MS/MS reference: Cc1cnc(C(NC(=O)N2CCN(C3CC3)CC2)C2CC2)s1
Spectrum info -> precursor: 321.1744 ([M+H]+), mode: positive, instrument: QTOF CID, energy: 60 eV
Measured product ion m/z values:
ABUNDANT:
152.0538 [C8H10NS+]	150.0384 [C8H8NS+]	137.0299 [C7H7NS+]
LESS ABUNDANT:
136.0225 [C7H6NS+]	119.0742	118.0661	112.0221 [C5H6NS+]	73.0115
LOW ABUNDANCE:
173.1075	149.0281	139.0281	117.0588	104.0501	98.0963 [C6H12N+]	91.0552 [C7H7+]	84.0802 [C5H10N+]
CCS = 181.3
